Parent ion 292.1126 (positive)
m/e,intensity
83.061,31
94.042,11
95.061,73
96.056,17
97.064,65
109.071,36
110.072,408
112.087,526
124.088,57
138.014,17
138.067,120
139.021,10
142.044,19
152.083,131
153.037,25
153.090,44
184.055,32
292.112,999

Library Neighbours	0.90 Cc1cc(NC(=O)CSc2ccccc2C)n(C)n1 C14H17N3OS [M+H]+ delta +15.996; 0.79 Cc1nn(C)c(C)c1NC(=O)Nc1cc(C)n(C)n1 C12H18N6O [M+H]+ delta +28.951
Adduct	[M+H]+
Neutral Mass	291.1041
Candidate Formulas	C9H20F3N3S2 (+0.9 ppm), C12H22NO3PS (-1.6 ppm), C14H17N3O2S (+4.0 ppm), C11H21ClF3NS (+6.2 ppm), C8H17ClF3N5O (-7.0 ppm); 39 CHNOPSFCl formulas within 10 ppm
Formula	C14H17N3O2S
Fragments	152.083 C7H10N3O+, 112.087 C5H10N3+, 110.072 C5H8N3+
Groups	amide; methoxy; thioether; benzene ring; pyrazole
Smiles	COc1ccc(SCC(=O)Nc2cc(C)nn2C)cc1
Instrument	Bruker timsTOF Pro 2
Collision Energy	20/40/60 eV combined
Ccs	169.6
